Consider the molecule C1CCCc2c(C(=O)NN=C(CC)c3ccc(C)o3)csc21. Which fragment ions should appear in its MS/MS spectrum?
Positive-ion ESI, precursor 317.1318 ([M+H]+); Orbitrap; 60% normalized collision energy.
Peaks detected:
53.0383  28,
78.0335  17,
96.0440  57,
108.0441  34,
109.0645  18,
136.0755  40,
137.0418  23,
165.0368  100
